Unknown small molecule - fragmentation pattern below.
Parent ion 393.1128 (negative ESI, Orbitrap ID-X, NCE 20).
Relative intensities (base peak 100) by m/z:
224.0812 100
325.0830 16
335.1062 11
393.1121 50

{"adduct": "[M-H]-", "formula": "C19H18N6O2S", "smiles": "CCc1nnc(NC(=O)COc2ccc(C)cc2-n2nc3ccccc3n2)s1"}
